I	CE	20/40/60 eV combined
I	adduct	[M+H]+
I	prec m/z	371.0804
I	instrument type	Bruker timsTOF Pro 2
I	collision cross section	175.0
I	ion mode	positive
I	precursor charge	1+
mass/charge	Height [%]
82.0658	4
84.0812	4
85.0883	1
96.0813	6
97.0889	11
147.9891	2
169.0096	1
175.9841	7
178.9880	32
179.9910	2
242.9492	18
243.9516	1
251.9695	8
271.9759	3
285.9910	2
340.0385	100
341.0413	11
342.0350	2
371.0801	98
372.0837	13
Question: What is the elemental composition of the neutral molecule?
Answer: C14H18ClF3N2O2S
Question: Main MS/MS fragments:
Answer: 340.0385 C13H14ClF3NO2S+, 251.9695 C8H5ClF2NO2S+, 242.9492 C7H3ClF3O2S+, 97.0889 C6H11N+, 96.0813 C6H10N+, 84.0812 C5H10N+, 82.0658 C5H8N+
Question: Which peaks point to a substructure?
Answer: 84.0812 = tetrahydropyridinium (piperidine type)
Question: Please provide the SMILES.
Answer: c1cc(Cl)cc(C(F)(F)F)c1S(=O)(=O)N1CCC(CNC)CC1
